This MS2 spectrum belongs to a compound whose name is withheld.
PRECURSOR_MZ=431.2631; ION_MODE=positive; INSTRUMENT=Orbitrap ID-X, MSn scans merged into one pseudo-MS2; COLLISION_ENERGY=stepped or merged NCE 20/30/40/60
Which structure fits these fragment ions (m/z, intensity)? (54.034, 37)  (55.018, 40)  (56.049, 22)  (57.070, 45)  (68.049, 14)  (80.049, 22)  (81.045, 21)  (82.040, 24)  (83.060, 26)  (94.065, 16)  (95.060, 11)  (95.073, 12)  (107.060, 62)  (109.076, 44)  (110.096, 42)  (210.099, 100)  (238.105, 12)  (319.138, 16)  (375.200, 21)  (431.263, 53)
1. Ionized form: [M+H]+
2. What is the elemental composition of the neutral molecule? C19H30N10O2
3. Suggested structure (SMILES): CC(C)(C)n1cc(CN(Cc2cn(CC(=O)O)nn2)Cc2cn(C(C)(C)C)nn2)nn1
4. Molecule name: BTTAA
